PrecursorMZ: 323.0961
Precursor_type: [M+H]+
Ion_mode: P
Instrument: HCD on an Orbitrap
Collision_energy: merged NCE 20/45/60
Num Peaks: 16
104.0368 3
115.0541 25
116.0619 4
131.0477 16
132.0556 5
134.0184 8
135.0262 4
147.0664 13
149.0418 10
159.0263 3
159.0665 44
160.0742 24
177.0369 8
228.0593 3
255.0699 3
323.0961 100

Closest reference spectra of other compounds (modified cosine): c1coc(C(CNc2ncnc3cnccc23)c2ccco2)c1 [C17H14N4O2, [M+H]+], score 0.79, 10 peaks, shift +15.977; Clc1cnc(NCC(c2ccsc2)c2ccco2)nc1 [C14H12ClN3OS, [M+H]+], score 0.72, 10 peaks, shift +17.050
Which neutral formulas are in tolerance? C17H14N4OS (0.0 ppm), C11H21F3O3S2 (+1.2 ppm), C14H21ClFO3P (-3.9 ppm); 33 CHNOPSFCl formulas within 5 ppm
Neutral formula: C17H14N4OS
Determine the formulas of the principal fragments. 177.0369 C10H9OS+, 160.0742 C8H8N4+, 159.0665 C8H7N4+, 149.0418 C9H9S+, 147.0664 C7H7N4+, 134.0184 C8H6S+, 132.0556 C7H6N3+, 131.0477 C7H5N3+
Proposed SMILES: c1coc(C(CNc2ncnc3ncccc23)c2ccsc2)c1
